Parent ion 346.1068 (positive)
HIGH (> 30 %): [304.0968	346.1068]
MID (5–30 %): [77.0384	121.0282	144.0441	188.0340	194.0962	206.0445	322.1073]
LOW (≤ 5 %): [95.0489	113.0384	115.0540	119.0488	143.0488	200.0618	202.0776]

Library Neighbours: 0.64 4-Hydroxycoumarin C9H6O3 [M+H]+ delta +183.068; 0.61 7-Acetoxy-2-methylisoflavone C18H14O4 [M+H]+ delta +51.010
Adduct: [M+H]+
Formula: C21H15NO4
Fragments: 304.0968 C19H14NO3+, 77.0384 C6H5+
Smiles: Cc1ccccc1-c1cc2oc(=O)cc(O)c2c(=O)n1-c1ccccc1
Instrument: Orbitrap ID-X, MSn scans merged into one pseudo-MS2
Collision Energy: NCE 20/40/60 merged
